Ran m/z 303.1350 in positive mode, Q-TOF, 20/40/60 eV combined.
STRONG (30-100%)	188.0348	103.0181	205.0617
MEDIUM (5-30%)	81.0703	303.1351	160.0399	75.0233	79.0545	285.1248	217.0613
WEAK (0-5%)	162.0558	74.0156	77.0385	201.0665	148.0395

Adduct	[M+H]+
Candidate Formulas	C19H17F3 (-1.7 ppm), C15H23ClO4 (-2.5 ppm), C16H18N2O4 (+3.5 ppm), C11H16F2N6O2 (-8.5 ppm); 40 CHNOPSFCl formulas within 10 ppm
Formula	C16H18N2O4
Fragments	205.0617 C10H9N2O3+; 188.0348 C10H6NO3+; 160.0399 C9H6NO2+; 103.0181 C7H3O+; 81.0703 C6H9+
Groups	amide; imide; benzene ring
Smiles	CN1C(=O)c2ccc(C(=O)NCCC3CCCO3)cc2C1=O
